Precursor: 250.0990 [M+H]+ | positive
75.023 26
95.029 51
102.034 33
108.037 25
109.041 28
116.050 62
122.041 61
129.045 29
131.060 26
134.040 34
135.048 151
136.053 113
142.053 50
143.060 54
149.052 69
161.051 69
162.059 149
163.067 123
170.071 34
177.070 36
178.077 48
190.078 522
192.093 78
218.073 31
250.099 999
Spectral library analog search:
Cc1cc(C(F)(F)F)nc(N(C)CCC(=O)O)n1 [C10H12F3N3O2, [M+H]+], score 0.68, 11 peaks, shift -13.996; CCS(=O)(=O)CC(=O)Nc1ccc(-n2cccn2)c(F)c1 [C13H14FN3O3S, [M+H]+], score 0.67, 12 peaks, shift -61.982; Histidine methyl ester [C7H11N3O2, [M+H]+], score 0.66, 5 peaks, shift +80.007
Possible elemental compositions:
C14H16ClNO (-1.3 ppm), C12H12FN3O2 (+1.5 ppm), C7H13ClFN7 (+4.9 ppm), C7H12F5N3O (+6.7 ppm), C12H15N3OS (-7.5 ppm); 14 CHNOPSFCl formulas within 10 ppm
MolecularFormula:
C12H12FN3O2
Annotated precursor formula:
C12H13FN3O2+
Peak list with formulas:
192.093 C10H11FN3+, 190.078 C10H9FN3+, 163.067 C9H8FN2+, 162.059 C9H7FN2+, 161.051 C9H6FN2+, 135.048 C8H6FN+, 122.041 C7H5FN+, 116.050 C8H6N+
Does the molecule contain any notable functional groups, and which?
amide, methoxy, benzene ring, pyrazole, aryl fluoride
Propose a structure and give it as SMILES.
O(C)CC(=O)Nc1ccc(-n2cccn2)c(F)c1
So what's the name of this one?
N-[3-fluoro-4-(1H-pyrazol-1-yl)phenyl]-2-methoxyacetamide
MS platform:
Bruker timsTOF Pro 2
CE:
20/40/60 eV combined
CCS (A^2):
156.3
